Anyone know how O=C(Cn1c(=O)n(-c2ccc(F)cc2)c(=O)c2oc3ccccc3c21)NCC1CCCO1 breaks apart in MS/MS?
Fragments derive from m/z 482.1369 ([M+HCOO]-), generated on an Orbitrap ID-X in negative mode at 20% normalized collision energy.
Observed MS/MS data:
strong (>30%): 436.1288 299.1014 44.9976
weak (<5%): 309.0658 172.0391
